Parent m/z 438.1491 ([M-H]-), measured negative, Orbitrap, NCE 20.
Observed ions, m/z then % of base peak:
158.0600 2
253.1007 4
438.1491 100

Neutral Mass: 439.1566
Formula: C23H25N3O4S
Smiles: Cc1onc(-c2ccccc2)c1C(=O)Nc1ccc(S(=O)(=O)N2CCC(C)CC2)cc1
